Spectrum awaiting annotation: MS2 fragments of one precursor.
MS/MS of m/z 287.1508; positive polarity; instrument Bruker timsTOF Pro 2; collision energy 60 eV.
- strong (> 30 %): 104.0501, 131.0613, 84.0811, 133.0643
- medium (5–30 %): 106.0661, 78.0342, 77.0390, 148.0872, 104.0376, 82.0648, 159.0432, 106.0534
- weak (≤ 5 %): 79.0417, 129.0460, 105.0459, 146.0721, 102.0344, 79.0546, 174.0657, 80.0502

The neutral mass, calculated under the [M+H]+ assumption, is 287.1508 - 1.0073 = 286.1435 Da.
Accurate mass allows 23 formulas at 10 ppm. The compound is C15H18N4O2 (+1.9 ppm, 9 rings plus double bonds).
Top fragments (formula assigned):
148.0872 C8H10N3+, loss of C7H9NO2
106.0661 C7H8N+, loss of C8H11N3O2
106.0534 C6H6N2+, loss of C9H13N2O2
104.0501 C7H6N+, loss of C8H13N3O2
104.0376 C6H4N2+, loss of C9H15N2O2
84.0811 C5H10N+, loss of C10H9N3O2; tetrahydropyridinium (piperidine type)
82.0648 C5H8N+, loss of C10H11N3O2
78.0342 C5H4N+, loss of C10H15N3O2
77.0390 C6H5+, loss of C9H14N4O2
Result: 3-[3-(3-ethylpyridin-2-yl)-1,2,4-oxadiazol-5-yl]-3-methylpiperidin-2-one | C15H18N4O2 | O=C1NCCCC1(C)c1nc(-c2ncccc2CC)no1
